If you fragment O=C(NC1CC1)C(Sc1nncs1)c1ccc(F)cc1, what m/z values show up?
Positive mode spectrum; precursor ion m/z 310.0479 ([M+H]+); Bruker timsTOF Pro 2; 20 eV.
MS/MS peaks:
m/e | 164.0878 | 147.0610 | 121.0453 | 252.9906 | 149.0417 | 192.0829 | 224.9954 | 109.0448 | 310.0486 | 149.0772
Abundance | 1000 | 196 | 188 | 116 | 97 | 89 | 65 | 37 | 24 | 20
